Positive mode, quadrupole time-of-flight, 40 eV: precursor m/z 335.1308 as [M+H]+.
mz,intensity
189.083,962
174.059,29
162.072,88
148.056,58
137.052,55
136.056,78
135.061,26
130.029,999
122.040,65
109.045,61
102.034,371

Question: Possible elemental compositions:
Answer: C19H15FN4O (+1.6 ppm), C11H16F6N4O (+2.1 ppm), C19H18N4S (-5.1 ppm), C8H21ClF2N8S (-9.4 ppm); 68 CHNOPSFCl formulas within 10 ppm
Question: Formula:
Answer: C19H15FN4O
Question: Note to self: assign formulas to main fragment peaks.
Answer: 189.083 C11H10FN2+; 130.029 C8H4NO+; 109.045 C7H6F+; 102.034 C7H4N+
Question: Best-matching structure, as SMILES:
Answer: N#Cc1ccc(C(=O)NCCc2ccn(-c3ccc(F)cc3)n2)cc1
